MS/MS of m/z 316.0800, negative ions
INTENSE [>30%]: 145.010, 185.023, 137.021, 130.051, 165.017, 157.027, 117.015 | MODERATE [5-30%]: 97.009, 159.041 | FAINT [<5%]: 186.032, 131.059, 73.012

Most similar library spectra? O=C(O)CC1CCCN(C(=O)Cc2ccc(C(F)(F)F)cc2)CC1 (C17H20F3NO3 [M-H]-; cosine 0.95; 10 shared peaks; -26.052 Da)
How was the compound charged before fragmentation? [M-H]-
Which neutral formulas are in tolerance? C12H11N7O4 (+0.1 ppm), C14H14F3NO4 (-0.7 ppm), C12H14ClF2N5O (+5.6 ppm), C12H11F4N5O (-8.5 ppm); 58 CHNOPSFCl formulas within 10 ppm
Formula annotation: C14H14F3NO4
Q: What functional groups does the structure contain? carboxylic acid; amide; benzene ring; morpholine; trifluoromethyl
Best-matching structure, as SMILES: O=C(O)C1COCCN1C(=O)Cc1ccc(C(F)(F)F)cc1
Compound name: 4-{2-[4-(trifluoromethyl)phenyl]acetyl}morpholine-3-carboxylic acid
Which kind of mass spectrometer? Bruker timsTOF Pro 2
Which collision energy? 60 eV
CCS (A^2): 170.7
